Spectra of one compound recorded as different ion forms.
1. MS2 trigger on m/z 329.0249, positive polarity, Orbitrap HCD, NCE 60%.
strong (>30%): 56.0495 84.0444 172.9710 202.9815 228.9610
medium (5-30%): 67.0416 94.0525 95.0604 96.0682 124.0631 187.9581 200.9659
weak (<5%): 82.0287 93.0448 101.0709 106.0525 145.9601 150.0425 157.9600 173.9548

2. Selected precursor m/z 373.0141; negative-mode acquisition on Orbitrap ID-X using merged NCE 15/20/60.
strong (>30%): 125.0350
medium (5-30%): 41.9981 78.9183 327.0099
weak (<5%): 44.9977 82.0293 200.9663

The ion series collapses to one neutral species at 328.0176 from 329.0249 as [M+H]+, 328.0159 from 373.0141 as [M+HCOO]-.
Question: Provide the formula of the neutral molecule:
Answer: C11H13BrN4O3
Question: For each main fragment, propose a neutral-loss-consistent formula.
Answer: from the [M+H]+ precursor, 228.9610 C7H6BrN2O2+; 202.9815 C6H8BrN2O+; 172.9710 C5H6BrN2+; 84.0444 C4H6NO+; 56.0495 C3H6N+
Question: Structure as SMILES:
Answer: Cn1cc(Br)cc(NC(=O)NC2(C(N)=O)CC2)c1=O
Question: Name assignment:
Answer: 1-{[(5-bromo-1-methyl-2-oxo-1,2-dihydropyridin-3-yl)carbamoyl]amino}cyclopropane-1-carboxamide
